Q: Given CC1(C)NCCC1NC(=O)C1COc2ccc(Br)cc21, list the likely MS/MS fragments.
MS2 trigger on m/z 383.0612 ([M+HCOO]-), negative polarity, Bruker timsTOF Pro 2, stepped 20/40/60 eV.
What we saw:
(78.9184,27%) = Br- / (196.9607,98%) = C8H6BrO- / (210.9394,3%) = C8H4BrO2- / (337.0371,25%) / (337.0538,100%) = C15H18BrN2O2-
